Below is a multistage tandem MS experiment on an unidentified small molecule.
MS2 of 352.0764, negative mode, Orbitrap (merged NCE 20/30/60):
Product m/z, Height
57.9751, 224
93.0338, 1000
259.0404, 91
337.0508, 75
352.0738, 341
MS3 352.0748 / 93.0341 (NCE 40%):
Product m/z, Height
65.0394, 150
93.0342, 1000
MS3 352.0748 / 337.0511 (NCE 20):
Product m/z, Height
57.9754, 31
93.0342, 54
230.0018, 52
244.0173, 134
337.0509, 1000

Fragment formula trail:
C18H14N3O3S-, minus C12H9N3O2S gives C6H5O-
C18H14N3O3S-, minus CH3 gives C17H11N3O3S-
Adduct	[M-H]-
Formula	C18H15N3O3S
Smiles	COc1ccc(O)c(-c2csc3nc(COc4ccccc4)nn23)c1
